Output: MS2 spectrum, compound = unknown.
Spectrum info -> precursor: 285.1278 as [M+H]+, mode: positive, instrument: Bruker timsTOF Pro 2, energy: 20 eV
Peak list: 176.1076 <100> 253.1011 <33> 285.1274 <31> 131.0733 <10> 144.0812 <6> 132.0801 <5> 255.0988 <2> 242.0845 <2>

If [M+H]+ is correct, the neutral compound is 285.1278 - 1.0073 = 284.1205 Da.
Taking C13H20N2O3S from the 31 candidates at 10 ppm (+3.7 ppm error, RDBE 5).
Given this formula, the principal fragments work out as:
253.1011 C12H17N2O2S+, loss of methanol (CH4O)
176.1076 C11H14NO+, loss of C2H7NO2S
144.0812 C10H10N+, loss of C3H11NO3S
132.0801 C9H10N+, loss of C4H11NO3S
131.0733 C9H9N+, loss of C4H12NO3S
Answer: 1-(2-methoxyethyl)-N,N-dimethyl-2,3-dihydro-1H-indole-6-sulfonamide; C13H20N2O3S; COCCN1CCc2ccc(S(=O)(=O)N(C)C)cc21
